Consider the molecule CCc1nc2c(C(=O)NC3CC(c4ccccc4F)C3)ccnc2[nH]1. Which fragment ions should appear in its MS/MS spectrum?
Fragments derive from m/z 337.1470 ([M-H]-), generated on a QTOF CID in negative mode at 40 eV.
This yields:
131.0491 <32>;
145.0647 <6>;
146.0724 <82> C8H8N3-;
188.0828 <4> C10H10N3O-;
189.0783 <3> C9H9N4O-;
215.0940 <100> C11H11N4O-;
337.1474 <5> C19H18FN4O-
